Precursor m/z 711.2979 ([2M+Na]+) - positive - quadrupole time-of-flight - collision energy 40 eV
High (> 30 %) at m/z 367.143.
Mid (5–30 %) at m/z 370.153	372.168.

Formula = C19H21FN2O3
